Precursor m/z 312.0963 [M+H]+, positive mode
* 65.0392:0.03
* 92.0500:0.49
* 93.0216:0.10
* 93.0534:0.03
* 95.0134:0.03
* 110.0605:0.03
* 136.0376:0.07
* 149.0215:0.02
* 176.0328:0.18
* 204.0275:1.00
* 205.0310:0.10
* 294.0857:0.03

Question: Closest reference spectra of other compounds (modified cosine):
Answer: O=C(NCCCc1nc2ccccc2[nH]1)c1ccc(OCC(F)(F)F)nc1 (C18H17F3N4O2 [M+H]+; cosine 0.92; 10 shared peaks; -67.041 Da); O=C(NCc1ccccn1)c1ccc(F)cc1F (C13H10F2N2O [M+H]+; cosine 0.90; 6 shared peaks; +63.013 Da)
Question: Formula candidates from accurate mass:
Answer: C11H13F4N3O3 (-0.9 ppm), C14H12F3N3O2 (+2.8 ppm), C8H14F5N3O4 (-4.6 ppm); 50 CHNOPSFCl formulas within 10 ppm
Question: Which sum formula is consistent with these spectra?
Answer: C14H12F3N3O2
Question: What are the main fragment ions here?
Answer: 204.0275 C8H5F3NO2+, 176.0328 C7H5F3NO+, 110.0605 C6H8NO+, 92.0500 C6H6N+
Question: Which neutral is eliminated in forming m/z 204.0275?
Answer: C6H8N2
Question: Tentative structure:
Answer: Cc1cccc(NC(=O)c2ccc(OCC(F)(F)F)nc2)n1
Question: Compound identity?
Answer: N-(6-methylpyridin-2-yl)-6-(2,2,2-trifluoroethoxy)pyridine-3-carboxamide
Question: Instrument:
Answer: Bruker timsTOF Pro 2
Question: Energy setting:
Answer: 40 eV
Question: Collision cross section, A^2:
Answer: 171.4
